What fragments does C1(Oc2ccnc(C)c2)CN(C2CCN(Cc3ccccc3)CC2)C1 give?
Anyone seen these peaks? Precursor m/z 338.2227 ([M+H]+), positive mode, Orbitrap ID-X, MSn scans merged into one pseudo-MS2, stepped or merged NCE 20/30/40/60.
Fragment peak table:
pk 41.039 3
pk 51.023 5
pk 63.023 4
pk 65.038 43
pk 91.054 100
pk 96.081 2
pk 146.096 4
pk 172.112 12
pk 174.128 33
pk 229.170 15
pk 338.223 8
